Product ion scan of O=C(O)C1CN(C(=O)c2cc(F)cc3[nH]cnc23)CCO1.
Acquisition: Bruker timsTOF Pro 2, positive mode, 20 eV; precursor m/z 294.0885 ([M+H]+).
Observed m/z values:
163.0305: 100 / 294.0888: 64 / 181.0413: 24 / 248.0835: 7 / 86.0599: 5
